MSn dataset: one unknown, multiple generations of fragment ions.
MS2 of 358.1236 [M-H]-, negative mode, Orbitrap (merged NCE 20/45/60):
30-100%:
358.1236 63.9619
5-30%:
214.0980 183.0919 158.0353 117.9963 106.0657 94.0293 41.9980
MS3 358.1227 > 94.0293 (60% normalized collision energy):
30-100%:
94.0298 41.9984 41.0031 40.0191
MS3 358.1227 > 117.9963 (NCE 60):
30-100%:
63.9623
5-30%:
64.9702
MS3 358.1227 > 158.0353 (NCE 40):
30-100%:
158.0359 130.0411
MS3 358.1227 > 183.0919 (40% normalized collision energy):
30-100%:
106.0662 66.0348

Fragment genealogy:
C18H20N3O3S- -(C15H16N2O)-> C3H4NO2S-
C18H20N3O3S- -(C6H9NO3S)-> C12H11N2-
FORMULA	C18H21N3O3S
SMILES	CN(c1ccccc1)c1ccc(C(=O)NC2CCS(=O)(=O)CC2)cn1
